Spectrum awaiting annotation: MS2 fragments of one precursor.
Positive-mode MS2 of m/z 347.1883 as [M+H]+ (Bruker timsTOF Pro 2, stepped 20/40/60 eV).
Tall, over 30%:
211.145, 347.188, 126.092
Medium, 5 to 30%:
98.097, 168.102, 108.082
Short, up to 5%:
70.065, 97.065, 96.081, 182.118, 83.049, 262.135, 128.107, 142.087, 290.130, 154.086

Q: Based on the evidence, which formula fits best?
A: C18H23FN4O2
Q: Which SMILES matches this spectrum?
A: O=C(NC1CC1)C(O)C1CCN(Cc2nc3c(F)cccc3[nH]2)CC1
